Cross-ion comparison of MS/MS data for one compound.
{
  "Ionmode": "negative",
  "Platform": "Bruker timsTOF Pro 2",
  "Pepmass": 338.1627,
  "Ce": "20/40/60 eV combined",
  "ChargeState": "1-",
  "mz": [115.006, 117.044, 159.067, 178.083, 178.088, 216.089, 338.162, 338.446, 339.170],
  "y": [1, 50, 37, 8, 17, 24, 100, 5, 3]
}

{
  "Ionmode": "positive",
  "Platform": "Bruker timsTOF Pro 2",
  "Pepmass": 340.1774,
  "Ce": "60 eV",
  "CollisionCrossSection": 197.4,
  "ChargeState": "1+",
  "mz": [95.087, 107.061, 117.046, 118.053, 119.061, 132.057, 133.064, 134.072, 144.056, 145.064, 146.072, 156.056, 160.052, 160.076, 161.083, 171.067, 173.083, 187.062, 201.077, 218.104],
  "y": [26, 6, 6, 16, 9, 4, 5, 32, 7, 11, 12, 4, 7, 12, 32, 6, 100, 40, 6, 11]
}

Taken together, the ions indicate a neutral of 339.1700 from 338.1627 as [M-H]-, 339.1701 from 340.1774 as [M+H]+.
What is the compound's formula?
C18H21N5O2
Product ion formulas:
from the [M-H]- precursor, 216.089 C10H10N5O-; 178.088 C10H12NO2-; 159.067 C8H7N4-; 117.044 C7H5N2-
Canonical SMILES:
O=C(CNC(=O)C1CC2CCC1C2)Nc1ccc(-n2cncn2)cc1
